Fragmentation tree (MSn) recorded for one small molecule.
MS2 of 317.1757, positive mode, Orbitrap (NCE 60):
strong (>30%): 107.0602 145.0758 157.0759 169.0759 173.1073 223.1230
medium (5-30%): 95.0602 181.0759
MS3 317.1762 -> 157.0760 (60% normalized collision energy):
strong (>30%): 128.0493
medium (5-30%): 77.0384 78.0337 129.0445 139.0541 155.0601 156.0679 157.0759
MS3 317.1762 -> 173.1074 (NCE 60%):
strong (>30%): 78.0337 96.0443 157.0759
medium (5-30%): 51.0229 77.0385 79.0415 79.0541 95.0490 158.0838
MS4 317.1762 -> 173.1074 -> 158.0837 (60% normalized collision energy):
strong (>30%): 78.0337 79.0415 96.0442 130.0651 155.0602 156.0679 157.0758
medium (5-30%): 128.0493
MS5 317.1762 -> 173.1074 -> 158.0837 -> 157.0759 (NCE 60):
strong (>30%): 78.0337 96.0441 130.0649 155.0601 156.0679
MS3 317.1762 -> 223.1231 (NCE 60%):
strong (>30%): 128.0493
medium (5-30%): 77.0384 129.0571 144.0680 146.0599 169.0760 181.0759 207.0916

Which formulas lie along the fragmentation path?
C20H21N4+ -(C10H12N2)-> C10H9N2+
C20H21N4+ -(C9H8N2)-> C11H13N2+ -(CH3)-> C10H10N2+ -(H)-> C10H9N2+
C20H21N4+ -(C5H6N2)-> C15H15N2+
- Which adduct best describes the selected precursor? [M+H]+
- Give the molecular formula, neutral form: C20H20N4
- SMILES: c1ccc(N2CC3CCN(c4nccc5ccccc45)C3C2)nc1
